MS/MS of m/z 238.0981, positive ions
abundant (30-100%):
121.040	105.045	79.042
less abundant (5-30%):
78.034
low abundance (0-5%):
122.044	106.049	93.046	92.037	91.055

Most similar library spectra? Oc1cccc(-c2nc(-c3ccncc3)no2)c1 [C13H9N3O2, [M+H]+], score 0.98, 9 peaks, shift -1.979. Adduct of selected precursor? [M+H]+. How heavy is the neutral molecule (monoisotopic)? 237.0902. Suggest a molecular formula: C14H11N3O. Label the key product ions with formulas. 79.042 C5H5N+; 78.034 C5H4N+. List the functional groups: benzene ring, pyridine. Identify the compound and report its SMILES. Cc1ccccc1-c1nc(-c2ccncc2)no1. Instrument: Bruker timsTOF Pro 2. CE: 60 eV. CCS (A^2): 157.9.
